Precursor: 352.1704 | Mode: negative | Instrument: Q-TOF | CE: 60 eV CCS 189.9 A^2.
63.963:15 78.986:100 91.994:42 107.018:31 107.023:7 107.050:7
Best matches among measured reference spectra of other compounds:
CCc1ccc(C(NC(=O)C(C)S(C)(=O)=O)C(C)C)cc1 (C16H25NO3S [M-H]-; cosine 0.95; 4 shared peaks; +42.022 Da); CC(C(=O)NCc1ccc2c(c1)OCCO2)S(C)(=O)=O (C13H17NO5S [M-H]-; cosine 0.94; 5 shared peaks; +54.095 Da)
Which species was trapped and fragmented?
[M-H]-
Provide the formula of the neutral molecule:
C17H27N3O3S
Which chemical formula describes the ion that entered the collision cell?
C17H26N3O3S-
What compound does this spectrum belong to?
2-methanesulfonyl-N-[1-(4-phenylpiperazin-1-yl)propan-2-yl]propanamide
Output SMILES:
c1cccc(N2CCN(CC(C)NC(=O)C(C)S(C)(=O)=O)CC2)c1
